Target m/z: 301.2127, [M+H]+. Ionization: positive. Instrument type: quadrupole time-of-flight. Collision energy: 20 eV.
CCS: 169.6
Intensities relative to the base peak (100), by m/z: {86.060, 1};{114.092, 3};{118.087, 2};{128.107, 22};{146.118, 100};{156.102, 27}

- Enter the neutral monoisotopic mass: 300.2049
- What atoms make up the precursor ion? C15H29N2O4+
- Determine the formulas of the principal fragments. 156.102 C8H14NO2+; 146.118 C7H16NO2+; 128.107 C7H14NO+
- Identify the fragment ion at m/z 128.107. C7H14NO+
- What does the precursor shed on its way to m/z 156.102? C7H15NO2
- Suggest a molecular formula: C15H28N2O4
- RDBE: 3
- Which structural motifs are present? amide; methoxy; morpholine
- Compound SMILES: COCCC1COCCN1C(=O)C(C)NC(=O)C(C)(C)C
- Name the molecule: N-{1-[3-(2-methoxyethyl)morpholin-4-yl]-1-oxopropan-2-yl}-2,2-dimethylpropanamide
